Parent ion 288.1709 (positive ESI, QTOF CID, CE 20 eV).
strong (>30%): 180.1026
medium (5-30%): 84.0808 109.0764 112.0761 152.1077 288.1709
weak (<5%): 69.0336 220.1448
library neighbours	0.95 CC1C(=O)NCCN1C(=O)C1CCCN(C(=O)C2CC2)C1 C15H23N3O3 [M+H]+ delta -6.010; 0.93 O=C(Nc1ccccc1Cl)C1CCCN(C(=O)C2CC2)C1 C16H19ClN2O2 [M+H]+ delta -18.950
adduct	[M+H]+
formula	C16H21N3O2
fragments	180.1026 C10H14NO2+, 152.1077 C9H14NO+, 112.0761 C6H10NO+, 109.0764 C6H9N2+, 84.0808 C5H10N+
diagnostic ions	84.0808 = tetrahydropyridinium (piperidine type)
smiles	CN(C(=O)C1CCCN(C(=O)C2CC2)C1)c1ccccn1
